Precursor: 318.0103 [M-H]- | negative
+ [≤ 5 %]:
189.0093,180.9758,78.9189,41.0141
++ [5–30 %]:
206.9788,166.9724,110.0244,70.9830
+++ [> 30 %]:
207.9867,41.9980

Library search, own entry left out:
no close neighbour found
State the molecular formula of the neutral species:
C14H10ClN3O2S
Assign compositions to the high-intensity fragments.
206.9788 C9H4ClN2S-, 110.0244 C5H4NO2-, 41.9980 CNO-
Hallmark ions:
41.9980 = cyanate
SMILES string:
O=C(NNc1nc(-c2ccc(Cl)cc2)cs1)c1ccco1
Instrument:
Orbitrap ID-X
Collision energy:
NCE 60%
